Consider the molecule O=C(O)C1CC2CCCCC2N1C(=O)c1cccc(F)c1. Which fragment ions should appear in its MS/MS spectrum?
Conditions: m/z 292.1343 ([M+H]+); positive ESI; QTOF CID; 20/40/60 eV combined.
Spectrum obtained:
idx       mz        intensity Annotation
---------------------------------------
1         123.025   1.000     C7H4FO+
2         246.129   0.631     C15H17FNO+
3         95.029    0.617     C6H4F+
4         124.113   0.200     C8H14N+
5         292.135   0.197     C16H19FNO3+
6         75.023    0.071     C6H3+
7         140.051   0.058     C7H7FNO+
8         74.015    0.040     C6H2+
9         107.086   0.029     C8H11+
10        81.070    0.029     C6H9+
11        79.054    0.021     C6H7+
Ion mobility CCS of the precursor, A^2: 164.0
